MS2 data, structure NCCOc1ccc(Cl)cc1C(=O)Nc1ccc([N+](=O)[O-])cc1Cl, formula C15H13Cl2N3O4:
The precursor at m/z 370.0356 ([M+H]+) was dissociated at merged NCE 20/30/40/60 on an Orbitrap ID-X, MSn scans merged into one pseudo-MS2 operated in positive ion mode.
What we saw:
42.034 | 2 <C2H4N+> / 44.050 | 32 <C2H6N+> / 46.029 | 5 <CH4NO+> / 63.023 | 3 / 70.029 | 5 / 72.984 | 2 / 89.039 | 11 / 90.046 | 5 / 91.054 | 2 / 99.000 | 7 <C5H4Cl+> / 125.015 | 49 <C7H6Cl+> / 153.010 | 42 <C8H6ClO+> / 154.990 | 8 <C7H4ClO2+> / 173.012 | 2 <C6H6ClN2O2+> / 180.021 | 15 <C9H7ClNO+> / 198.032 | 100 <C9H9ClNO2+> / 370.036 | 3 <C15H14Cl2N3O4+>
